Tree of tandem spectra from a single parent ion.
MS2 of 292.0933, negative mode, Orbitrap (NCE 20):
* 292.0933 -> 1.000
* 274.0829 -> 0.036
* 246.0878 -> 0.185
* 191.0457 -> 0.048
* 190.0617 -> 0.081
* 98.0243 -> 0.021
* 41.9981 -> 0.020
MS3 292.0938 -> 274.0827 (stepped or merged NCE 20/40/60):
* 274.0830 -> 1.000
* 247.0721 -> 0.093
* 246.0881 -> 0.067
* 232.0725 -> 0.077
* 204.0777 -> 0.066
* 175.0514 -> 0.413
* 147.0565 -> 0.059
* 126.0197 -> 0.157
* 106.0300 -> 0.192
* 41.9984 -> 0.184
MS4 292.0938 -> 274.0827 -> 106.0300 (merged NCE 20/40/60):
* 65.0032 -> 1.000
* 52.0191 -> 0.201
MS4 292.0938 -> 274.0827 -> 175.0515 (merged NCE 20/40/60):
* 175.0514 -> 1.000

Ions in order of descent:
C13H14N3O5- -(H2O)-> C13H12N3O4- -(C4H5NO2)-> C9H7N2O2-
adduct: [M-H]-
formula: C13H15N3O5
smiles: o1nc(C)c2c(C(=O)NCC(C)(O)C(=O)O)cc(C)nc12
